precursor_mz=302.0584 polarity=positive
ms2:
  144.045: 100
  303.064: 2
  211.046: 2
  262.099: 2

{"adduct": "[M+H]+", "formula": "C14H11N3O3S", "smiles": "C(=O)(NCc1nc(C(=O)O)cs1)c1cc2ccccn2c1", "name": "2-{[(indolizin-2-yl)formamido]methyl}-1,3-thiazole-4-carboxylic acid", "instrument": "Bruker timsTOF Pro 2", "collision_energy": "20 eV", "ccs": "164.3"}
